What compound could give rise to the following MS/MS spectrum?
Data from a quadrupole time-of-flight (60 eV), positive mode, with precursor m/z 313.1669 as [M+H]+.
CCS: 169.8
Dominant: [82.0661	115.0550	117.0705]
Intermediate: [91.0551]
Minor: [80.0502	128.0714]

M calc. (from [M+H]+): 313.1669 - 1.0073 = 312.1596 Da
31 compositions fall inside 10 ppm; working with C17H20N4O2 (+3.2 ppm; RDBE 10).
Identify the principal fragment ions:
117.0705 C9H9+, loss of C8H12N4O2
115.0550 C9H7+, loss of C8H14N4O2
91.0551 C7H7+, loss of C10H14N4O2; benzyl/tropylium
82.0661 C5H8N+, loss of C12H13N3O2
Structural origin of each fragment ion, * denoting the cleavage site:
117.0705 *C1CCc2ccccc21
115.0550 *C1CCc2ccccc21
91.0551 *Cc1ccccc1*
Candidate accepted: O=C(O)C1CC(NC2CCc3ccccc32)C(n2ccnn2)C1, C17H20N4O2.
